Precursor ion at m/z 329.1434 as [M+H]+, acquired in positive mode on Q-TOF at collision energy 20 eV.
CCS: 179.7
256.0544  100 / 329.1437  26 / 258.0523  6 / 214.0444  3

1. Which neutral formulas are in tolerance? C17H20N4OS (+1.0 ppm), C22H17FN2 (-4.4 ppm), C16H24O5S (+5.1 ppm), C13H28O5S2 (-5.2 ppm); 48 CHNOPSFCl formulas within 10 ppm
2. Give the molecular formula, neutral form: C17H20N4OS
3. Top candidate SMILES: CCC(C)NC(=O)CSc1nnc2cc(C)c3ccccc3n12
